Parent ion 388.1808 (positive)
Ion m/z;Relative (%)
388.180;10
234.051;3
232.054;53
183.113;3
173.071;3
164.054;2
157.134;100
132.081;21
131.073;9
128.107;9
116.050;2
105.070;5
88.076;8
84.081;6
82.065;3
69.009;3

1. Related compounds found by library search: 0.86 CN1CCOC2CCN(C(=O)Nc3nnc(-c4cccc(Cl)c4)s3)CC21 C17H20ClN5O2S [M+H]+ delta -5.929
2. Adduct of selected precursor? [M+H]+
3. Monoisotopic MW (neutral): 387.1729
4. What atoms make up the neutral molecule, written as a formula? C19H25N5O2S
5. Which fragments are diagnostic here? 84.081 = tetrahydropyridinium (piperidine type)
6. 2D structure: Cc1cc(C)cc(-c2nnc(NC(=O)N3CCC4OCCN(C)C4C3)s2)c1
7. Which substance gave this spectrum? N-[5-(3,5-dimethylphenyl)-1,3,4-thiadiazol-2-yl]-4-methyl-octahydro-2H-pyrido[4,3-b][1,4]oxazine-6-carboxamide
8. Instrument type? Bruker timsTOF Pro 2
9. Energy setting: 20/40/60 eV combined
10. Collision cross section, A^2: 206.5
